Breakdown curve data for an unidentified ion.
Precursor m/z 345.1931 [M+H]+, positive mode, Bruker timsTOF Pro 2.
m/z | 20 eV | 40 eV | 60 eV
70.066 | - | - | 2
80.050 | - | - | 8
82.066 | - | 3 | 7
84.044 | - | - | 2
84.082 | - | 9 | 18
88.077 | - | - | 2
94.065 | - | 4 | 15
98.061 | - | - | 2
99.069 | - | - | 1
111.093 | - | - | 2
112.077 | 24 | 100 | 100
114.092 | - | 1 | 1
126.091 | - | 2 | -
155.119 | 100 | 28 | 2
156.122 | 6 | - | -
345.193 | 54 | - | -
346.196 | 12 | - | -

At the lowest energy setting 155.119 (C8H15N2O+) is the base peak; at the highest, 112.077 (C6H10NO+) is.
What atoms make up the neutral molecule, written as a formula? C18H24N4O3. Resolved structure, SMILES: C1C2OCCN(C)C2CN1Cc1nc(-c2ccc(C)c(OC)c2)no1.
